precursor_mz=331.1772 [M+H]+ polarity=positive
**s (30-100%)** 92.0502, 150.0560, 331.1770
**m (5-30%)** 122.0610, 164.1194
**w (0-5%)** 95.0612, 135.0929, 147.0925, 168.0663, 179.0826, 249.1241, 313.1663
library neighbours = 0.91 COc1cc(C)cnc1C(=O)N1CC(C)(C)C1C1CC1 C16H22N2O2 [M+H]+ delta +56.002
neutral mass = 330.1692
candidate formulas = C12H25F3N4OS (-0.6 ppm), C17H22N4O3 (+2.2 ppm), C13H28ClFN2O4 (-6.8 ppm), C12H28F2N4S2 (-7.3 ppm), C22H22N2O (-10.0 ppm); 39 CHNOPSFCl formulas within 10 ppm
formula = C17H22N4O3
fragments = 179.0826 C9H11N2O2+; 164.1194 C9H14N3+; 150.0560 C8H8NO2+; 122.0610 C7H8NO+; 92.0502 C6H6N+
groups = amide; alcohol; methoxy; pyridine; pyrrolidine; pyrazole
smiles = COc1cc(C)cnc1C(=O)N1CC(CO)C(c2cnn(C)c2)C1
instrument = Bruker timsTOF Pro 2
collision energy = stepped 20/40/60 eV
ccs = 182.4
